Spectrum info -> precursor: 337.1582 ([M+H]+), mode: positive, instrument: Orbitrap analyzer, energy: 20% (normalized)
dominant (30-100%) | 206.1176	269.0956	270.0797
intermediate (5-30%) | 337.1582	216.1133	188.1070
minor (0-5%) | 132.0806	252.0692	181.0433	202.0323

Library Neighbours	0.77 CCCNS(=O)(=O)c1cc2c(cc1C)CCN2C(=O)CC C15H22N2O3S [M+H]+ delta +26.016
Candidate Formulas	C17H24N2O3S (+0.5 ppm), C16H26ClFO4 (+1.7 ppm), C16H29ClO3S (-5.0 ppm); 24 CHNOPSFCl formulas within 5 ppm
Formula	C17H24N2O3S
Name	N-CYCLOPENTYL-5-METHYL-1-PROPANOYL-2,3-DIHYDRO-1H-INDOLE-6-SULFONAMIDE
Smiles	CCC(=O)N1CCc2cc(C)c(S(=O)(=O)NC3CCCC3)cc21
